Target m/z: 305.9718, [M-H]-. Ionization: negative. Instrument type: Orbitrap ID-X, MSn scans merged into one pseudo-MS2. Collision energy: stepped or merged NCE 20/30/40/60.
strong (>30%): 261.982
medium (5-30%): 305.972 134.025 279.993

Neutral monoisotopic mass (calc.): 306.9803. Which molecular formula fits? C14H7Cl2NO3. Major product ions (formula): 261.982 C13H6Cl2NO-, 134.025 C7H4NO2-. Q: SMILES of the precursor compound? c12cc(C(=O)O)ccc1nc(-c1cc(Cl)cc(Cl)c1)o2. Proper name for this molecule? Tafamidis.
